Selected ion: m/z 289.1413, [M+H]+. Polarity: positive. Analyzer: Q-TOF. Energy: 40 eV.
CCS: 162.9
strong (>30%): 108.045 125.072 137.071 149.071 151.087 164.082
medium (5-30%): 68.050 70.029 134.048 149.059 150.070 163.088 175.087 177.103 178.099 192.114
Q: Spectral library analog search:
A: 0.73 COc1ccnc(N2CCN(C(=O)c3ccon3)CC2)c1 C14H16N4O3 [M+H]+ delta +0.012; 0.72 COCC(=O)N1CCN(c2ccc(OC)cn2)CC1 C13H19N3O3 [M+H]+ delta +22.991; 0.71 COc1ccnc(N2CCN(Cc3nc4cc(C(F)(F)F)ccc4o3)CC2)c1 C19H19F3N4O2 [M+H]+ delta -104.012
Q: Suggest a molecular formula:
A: C13H16N6O2
Q: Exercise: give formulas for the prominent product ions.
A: 151.087 C8H11N2O+; 137.071 C7H9N2O+; 125.072 C6H9N2O+
Q: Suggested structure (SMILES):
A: COc1ccnc(N2CCN(C(=O)c3c[nH]nn3)CC2)c1
